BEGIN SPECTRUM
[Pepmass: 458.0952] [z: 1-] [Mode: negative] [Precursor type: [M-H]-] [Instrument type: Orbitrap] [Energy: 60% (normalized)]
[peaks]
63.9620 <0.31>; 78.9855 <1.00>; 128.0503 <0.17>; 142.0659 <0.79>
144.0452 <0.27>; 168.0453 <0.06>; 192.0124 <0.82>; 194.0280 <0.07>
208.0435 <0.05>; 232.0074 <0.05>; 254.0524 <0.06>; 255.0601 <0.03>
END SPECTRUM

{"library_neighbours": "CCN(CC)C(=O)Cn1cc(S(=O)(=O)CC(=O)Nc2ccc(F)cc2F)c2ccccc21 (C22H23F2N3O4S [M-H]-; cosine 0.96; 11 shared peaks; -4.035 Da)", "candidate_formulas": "C22H22ClN3O4S (+1.1 ppm), C22H16F3N3O5 (-3.8 ppm), C23H23ClFN3S2 (+4.1 ppm); 171 CHNOPSFCl formulas within 5 ppm", "formula": "C22H22ClN3O4S", "precursor_ion": "C22H21ClN3O4S-", "smiles": "O=C(CS(=O)(=O)c1cn(CC(=O)N2CCCC2)c2ccccc12)Nc1cccc(Cl)c1"}
